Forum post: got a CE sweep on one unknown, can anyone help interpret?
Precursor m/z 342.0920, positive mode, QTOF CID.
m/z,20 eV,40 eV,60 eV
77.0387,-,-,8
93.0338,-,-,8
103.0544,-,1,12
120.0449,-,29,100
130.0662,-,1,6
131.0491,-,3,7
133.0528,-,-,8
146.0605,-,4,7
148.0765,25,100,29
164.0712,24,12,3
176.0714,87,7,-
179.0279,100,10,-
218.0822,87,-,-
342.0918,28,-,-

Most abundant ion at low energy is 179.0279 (C8H7N2OS+); at high energy it is 120.0449 (C7H6NO+).
{"adduct": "[M+H]+", "fragments": "179.0279 C8H7N2OS+, 176.0714 C10H10NO2+, 164.0712 C9H10NO2+, 148.0765 C9H10NO+, 120.0449 C7H6NO+, 103.0544 C8H7+", "formula": "C17H15N3O3S", "smiles": "CC1Oc2ccccc2N(CCc2nc(-c3ccsc3)no2)C1=O"}
